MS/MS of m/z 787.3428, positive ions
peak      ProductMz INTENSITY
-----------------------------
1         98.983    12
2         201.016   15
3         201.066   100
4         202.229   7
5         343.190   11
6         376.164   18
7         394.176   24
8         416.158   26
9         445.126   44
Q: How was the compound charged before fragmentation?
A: [2M+H]+
Q: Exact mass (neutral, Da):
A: 393.1689
Q: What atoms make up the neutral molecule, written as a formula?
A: C22H23N3O4
Q: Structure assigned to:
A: methyl 2-{4-[1-(3-methoxyphenyl)-1H-pyrazole-3-amido]phenyl}-2-methylpropanoate
Q: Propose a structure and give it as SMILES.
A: c1c(OC)cccc1-n1ccc(C(=O)Nc2ccc(C(C)(C)C(=O)OC)cc2)n1
Q: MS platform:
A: Bruker timsTOF Pro 2
Q: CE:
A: 60 eV
Q: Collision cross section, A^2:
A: 279.1
